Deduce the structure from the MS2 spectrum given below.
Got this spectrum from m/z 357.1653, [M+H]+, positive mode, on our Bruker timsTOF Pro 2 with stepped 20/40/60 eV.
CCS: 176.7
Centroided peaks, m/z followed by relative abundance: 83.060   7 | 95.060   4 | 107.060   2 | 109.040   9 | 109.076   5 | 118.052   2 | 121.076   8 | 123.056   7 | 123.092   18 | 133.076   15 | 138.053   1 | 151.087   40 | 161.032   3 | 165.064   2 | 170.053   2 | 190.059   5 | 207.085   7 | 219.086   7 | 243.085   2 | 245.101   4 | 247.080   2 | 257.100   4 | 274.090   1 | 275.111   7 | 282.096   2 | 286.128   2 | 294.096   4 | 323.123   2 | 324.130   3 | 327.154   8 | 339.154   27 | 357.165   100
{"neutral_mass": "356.1572", "precursor_ion": "C15H20F3N6O+", "fragments": "339.154 C15H18F3N6+; 151.087 C8H11N2O+; 123.092 C7H11N2+", "neutral_losses": "H2O (water) to 339.154", "formula": "C15H19F3N6O", "rdbe": "8", "groups": "imidazole; pyrimidine; trifluoromethyl", "name": "N4,N4-dimethyl-N2-[(2S,3S)-2-(1-methyl-1H-imidazol-2-yl)oxolan-3-yl]-6-(trifluoromethyl)pyrimidine-2,4-diamine", "smiles": "C1(Nc2nc(N(C)C)cc(C(F)(F)F)n2)CCOC1c1nccn1C"}
